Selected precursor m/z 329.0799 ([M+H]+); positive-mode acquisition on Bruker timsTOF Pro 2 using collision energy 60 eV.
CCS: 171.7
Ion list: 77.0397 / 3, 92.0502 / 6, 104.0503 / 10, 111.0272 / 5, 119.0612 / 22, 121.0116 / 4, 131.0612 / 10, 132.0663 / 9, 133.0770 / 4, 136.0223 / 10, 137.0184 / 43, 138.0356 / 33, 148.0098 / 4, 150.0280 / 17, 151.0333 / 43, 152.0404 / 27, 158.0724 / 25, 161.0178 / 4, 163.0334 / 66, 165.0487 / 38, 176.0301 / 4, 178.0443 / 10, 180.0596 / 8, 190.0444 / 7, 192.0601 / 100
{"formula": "C12H11F3N6S", "smiles": "Cc1sc2ncnc(NCc3nc(C(F)(F)F)n[nH]3)c2c1C"}
